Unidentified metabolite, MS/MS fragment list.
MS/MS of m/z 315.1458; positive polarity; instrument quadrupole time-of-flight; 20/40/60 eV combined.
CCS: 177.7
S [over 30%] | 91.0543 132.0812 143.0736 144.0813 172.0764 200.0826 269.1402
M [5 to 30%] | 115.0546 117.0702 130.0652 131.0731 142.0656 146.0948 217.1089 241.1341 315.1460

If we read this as [M+H]+, the neutral should be 315.1458 - 1.0073 = 314.1385 Da.
The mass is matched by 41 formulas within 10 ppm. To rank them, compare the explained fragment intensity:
C16H18N4O3 +2.0 ppm, 97%
C10H19N8O2P +5.3 ppm, 95%
C11H16F2N8O -9.5 ppm, 90%
C9H15FN10O2 +6.9 ppm, 82%
C8H20ClFN8O2 +1.1 ppm, 77%
Final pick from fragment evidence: C16H18N4O3, at +2.0 ppm, RDBE 10.
Fragments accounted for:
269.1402 C15H17N4O+, loss of formic acid (or H2O + CO) (CH2O2)
217.1089 C11H13N4O+, loss of C5H6O2
200.0826 C11H10N3O+, loss of C5H9NO2
91.0543 C7H7+, loss of C9H12N4O3
Candidate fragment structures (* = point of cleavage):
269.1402 *C(NC(=O)c1nnn(-c2ccc(C)cc2)c1C)C1CC1
217.1089 *NC(=O)c1nnn(-c2ccc(C)cc2)c1C
200.0826 *C(=O)c1nnn(-c2ccc(C)cc2)c1C
91.0543 *c1ccc(C)cc1
The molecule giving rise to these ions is Cc1ccc(-n2nnc(C(=O)NC(C(=O)O)C3CC3)c2C)cc1 (C16H18N4O3).
